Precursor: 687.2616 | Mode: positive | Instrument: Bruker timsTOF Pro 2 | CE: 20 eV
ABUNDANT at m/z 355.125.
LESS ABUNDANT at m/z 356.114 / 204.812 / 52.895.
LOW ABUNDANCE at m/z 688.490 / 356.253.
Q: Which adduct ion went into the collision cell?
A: [2M+Na]+
Q: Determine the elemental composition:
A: C15H19F3N2O3
